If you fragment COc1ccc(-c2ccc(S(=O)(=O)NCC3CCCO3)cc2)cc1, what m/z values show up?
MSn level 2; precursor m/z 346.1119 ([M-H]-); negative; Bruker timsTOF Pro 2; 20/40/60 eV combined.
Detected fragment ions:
* [168.059, 0.30] "C12H8O-"
* [184.053, 0.25]
* [196.076, 0.28]
* [232.019, 0.05]
* [260.039, 0.19] "C13H10NO3S-"
* [346.112, 1.00] "C18H20NO4S-"
Ion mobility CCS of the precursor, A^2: 192.6
